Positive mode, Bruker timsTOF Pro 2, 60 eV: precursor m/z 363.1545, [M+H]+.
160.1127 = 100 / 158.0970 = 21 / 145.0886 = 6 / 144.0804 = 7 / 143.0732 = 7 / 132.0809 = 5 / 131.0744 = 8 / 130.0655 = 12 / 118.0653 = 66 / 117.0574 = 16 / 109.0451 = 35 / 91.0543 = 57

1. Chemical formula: C19H23FN2O2S
2. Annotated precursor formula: C19H24FN2O2S+
3. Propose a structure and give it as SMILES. CN(Cc1ccccc1N1CCCC1)S(=O)(=O)Cc1ccc(F)cc1
4. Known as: 1-(4-fluorophenyl)-N-methyl-N-{[2-(pyrrolidin-1-yl)phenyl]methyl}methanesulfonamide
